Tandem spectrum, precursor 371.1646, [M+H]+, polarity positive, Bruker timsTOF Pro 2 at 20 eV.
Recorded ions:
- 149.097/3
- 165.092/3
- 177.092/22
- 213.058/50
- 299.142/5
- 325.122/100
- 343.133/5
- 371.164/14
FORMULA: C17H26N2O5S
SMILES: CCOC(=O)N1CCN(S(=O)(=O)c2cc(C(C)C)ccc2OC)CC1
